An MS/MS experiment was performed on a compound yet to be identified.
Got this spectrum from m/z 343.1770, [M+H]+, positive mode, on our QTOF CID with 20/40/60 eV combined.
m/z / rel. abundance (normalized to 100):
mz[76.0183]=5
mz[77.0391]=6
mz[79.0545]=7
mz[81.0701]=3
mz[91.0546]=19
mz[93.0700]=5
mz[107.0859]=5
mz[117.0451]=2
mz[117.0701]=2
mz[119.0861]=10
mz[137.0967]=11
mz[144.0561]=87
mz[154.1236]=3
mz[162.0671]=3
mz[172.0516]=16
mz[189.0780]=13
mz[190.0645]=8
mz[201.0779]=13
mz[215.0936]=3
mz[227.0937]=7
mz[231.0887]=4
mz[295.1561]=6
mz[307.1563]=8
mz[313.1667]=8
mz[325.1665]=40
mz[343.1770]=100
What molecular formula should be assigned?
C18H22N4O3
What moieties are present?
amide, pyridine, pyrazole
Any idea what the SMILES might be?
C(=O)(NCC1CCC2(CCOCC2)O1)c1cc(-n2cccn2)ccn1
State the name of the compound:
N-({1,8-dioxaspiro[4.5]decan-2-yl}methyl)-4-(1H-pyrazol-1-yl)pyridine-2-carboxamide
